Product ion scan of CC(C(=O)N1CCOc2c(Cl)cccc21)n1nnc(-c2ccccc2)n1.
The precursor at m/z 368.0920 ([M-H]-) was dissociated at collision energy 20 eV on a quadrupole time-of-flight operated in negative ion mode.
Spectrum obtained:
107.0575 3
117.0442 7
142.0049 7
145.0514 46
168.0224 100
237.0401 5
CCS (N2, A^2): 183.5
